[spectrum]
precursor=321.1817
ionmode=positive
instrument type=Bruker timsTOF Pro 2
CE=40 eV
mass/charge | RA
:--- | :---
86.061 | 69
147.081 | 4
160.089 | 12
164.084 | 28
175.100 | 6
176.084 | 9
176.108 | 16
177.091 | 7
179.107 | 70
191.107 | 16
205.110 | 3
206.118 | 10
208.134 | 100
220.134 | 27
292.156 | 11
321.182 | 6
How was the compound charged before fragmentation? [M+H]+
Which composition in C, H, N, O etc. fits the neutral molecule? C17H24N2O4
Structure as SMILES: COc1cc2c(cc1OC)CCN(C(=O)C1CNCCO1)CC2
